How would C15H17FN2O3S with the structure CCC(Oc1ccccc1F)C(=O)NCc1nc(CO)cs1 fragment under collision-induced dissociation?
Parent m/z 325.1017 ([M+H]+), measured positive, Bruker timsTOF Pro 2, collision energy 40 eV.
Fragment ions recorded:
Product m/z    Relative  Annotation
-----------------------------------
    70.9952        0.12
    83.0293        0.11      C5H4F+
    85.9698        0.11
    98.0061        0.15     C4H4NS+
   111.0247        0.30     C6H4FO+
   112.0221        0.35     C5H6NS+
   125.0173        0.17    C5H5N2S+
   125.0402        0.96     C7H6FO+
   126.0250        0.12    C5H6N2S+
   128.0171        0.76
   144.0817        0.35
   153.0124        0.19
   153.0716        1.00    C9H10FO+
   163.0558        0.17    C10H8FO+
   222.0389        0.28
   262.0700        0.17
CCS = 173.5
